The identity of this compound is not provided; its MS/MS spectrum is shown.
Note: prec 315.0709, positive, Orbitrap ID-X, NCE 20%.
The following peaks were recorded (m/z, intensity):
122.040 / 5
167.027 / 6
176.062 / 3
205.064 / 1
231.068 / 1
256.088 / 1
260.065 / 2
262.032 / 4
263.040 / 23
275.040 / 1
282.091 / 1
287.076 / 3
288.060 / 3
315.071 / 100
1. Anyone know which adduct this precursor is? [M+H]+
2. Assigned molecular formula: C15H11FN4OS
3. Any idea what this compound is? 3-(but-2-yn-1-ylsulfanyl)-7-(4-fluorophenyl)-7H,8H-[1,2,4]triazolo[4,3-a]pyrazin-8-one
4. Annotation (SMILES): CC#CCSc1nnc2c(=O)n(-c3ccc(F)cc3)ccn12
